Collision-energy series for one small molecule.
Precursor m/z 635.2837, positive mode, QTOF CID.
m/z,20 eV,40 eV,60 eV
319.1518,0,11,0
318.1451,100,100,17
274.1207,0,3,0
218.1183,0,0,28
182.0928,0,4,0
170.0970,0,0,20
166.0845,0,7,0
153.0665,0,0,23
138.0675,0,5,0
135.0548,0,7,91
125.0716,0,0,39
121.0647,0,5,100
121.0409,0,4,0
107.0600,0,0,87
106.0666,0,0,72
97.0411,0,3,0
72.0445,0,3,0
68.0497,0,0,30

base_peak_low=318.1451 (C16H20N3O4+); base_peak_high=121.0647 (C8H9O+)
{"adduct": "[2M+H]+", "fragments": "318.1451 C16H20N3O4+, 218.1183 C13H16NO2+, 170.0970 C12H12N+, 153.0665 C7H9N2O2+, 135.0548 C7H7N2O+, 125.0716 C6H9N2O+, 121.0647 C8H9O+, 107.0600 C6H7N2+", "formula": "C16H19N3O4", "smiles": "Cc1ccc(OCC(=O)NC2COCC2Oc2cn[nH]c2)cc1"}
